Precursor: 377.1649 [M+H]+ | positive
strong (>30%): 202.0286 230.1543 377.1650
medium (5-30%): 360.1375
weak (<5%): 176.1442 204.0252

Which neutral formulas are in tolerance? C18H24N4O3S (+1.9 ppm), C17H29Cl2F3O (+7.6 ppm), C14H26ClN6O2P (+8.7 ppm); 97 CHNOPSFCl formulas within 10 ppm. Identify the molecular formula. C18H24N4O3S. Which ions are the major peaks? 360.1375 C18H22N3O3S+; 230.1543 C15H20NO+; 176.1442 C12H18N+. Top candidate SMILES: NS(=O)(=O)c1cnn(CCC(=O)N2CCCC2CCc2ccccc2)c1. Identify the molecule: 1-{3-oxo-3-[2-(2-phenylethyl)pyrrolidin-1-yl]propyl}-1H-pyrazole-4-sulfonamide. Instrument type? Bruker timsTOF Pro 2. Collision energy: 20 eV. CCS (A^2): 192.8.
